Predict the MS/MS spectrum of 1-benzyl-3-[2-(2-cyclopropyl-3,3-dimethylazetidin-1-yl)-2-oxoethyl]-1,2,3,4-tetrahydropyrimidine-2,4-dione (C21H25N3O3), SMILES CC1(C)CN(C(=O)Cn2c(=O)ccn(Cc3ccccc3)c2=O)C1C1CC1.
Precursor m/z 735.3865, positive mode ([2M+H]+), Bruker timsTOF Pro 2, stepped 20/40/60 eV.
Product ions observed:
91.0549 [4]; 215.0825 [14]; 243.0768 [54]; 368.1967 [100]
Ion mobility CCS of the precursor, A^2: 265.6
